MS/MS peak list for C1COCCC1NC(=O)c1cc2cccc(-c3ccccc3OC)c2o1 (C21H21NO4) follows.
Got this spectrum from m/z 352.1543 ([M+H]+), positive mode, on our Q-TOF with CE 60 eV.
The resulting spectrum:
Mz 221.0598 Int 30 (C15H9O2+) / Mz 208.0517 Int 14 (C14H8O2+) / Mz 205.0646 Int 13 (C15H9O+) / Mz 195.0811 Int 36 (C14H11O+) / Mz 194.0724 Int 24 (C14H10O+) / Mz 193.0640 Int 15 (C14H9O+) / Mz 180.0578 Int 73 (C13H8O+) / Mz 177.0705 Int 20 (C14H9+) / Mz 176.0622 Int 18 (C14H8+) / Mz 167.0864 Int 57 (C13H11+) / Mz 165.0708 Int 88 (C13H9+) / Mz 152.0623 Int 100
